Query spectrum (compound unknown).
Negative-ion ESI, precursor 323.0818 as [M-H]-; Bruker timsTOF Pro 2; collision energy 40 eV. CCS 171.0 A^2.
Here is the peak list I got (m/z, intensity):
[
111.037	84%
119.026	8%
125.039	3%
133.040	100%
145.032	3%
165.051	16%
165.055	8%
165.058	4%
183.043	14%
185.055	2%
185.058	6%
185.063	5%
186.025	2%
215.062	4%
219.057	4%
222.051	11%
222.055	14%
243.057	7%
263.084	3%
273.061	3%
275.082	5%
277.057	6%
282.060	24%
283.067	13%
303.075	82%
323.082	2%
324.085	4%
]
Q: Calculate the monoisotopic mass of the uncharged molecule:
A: 324.0886
Q: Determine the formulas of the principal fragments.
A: 303.075 C16H10F3N2O-, 133.040 C7H5N2O-, 111.037 C5H4FN2-
Q: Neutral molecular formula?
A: C16H12F4N2O
Q: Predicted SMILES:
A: O=C(Nc1ccncc1F)C1(c2ccc(C(F)(F)F)cc2)CC1
